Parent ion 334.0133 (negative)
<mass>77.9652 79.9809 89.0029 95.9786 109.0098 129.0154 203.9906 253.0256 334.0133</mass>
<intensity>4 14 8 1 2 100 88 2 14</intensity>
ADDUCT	[M-H]-
FORMULA	C11H11F2N3O3S2
SMILES	NS(=O)(=O)c1cnc(NCCOc2ccc(F)c(F)c2)s1
INSTRUMENT	Bruker timsTOF Pro 2
COLLISION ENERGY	20/40/60 eV combined
CCS	172.4
